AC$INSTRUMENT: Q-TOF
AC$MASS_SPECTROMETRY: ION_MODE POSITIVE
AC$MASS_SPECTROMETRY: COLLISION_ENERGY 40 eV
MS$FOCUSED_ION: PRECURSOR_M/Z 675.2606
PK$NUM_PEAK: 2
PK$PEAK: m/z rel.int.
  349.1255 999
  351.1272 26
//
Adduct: [2M+Na]+
Formula: C15H17F3N4O
